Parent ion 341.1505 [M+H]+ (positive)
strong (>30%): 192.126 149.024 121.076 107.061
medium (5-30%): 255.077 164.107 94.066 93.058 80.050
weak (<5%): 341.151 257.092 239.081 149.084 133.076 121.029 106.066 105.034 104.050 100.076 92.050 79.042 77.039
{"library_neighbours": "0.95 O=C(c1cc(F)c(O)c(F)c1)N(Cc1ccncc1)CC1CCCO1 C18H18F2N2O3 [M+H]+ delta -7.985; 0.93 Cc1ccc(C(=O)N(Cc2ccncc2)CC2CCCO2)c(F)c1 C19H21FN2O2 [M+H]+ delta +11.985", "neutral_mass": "340.1423", "candidate_formulas": "C19H20N2O4 (+2.7 ppm), C9H22Cl2N10 (+7.7 ppm), C19H23ClF2O (+7.9 ppm), C14H18F2N6O2 (-8.0 ppm); 63 CHNOPSFCl formulas within 10 ppm", "formula": "C19H20N2O4", "precursor_ion": "C19H21N2O4+", "fragments": "192.126 C11H16N2O+, 121.076 C7H9N2+, 107.061 C6H7N2+", "groups": "carboxylic acid, amide, benzene ring, pyridine", "smiles": "O=C(O)c1ccc(C(=O)N(Cc2ccncc2)CC2CCCO2)cc1", "instrument": "Bruker timsTOF Pro 2", "collision_energy": "40 eV", "ccs": "189.4"}
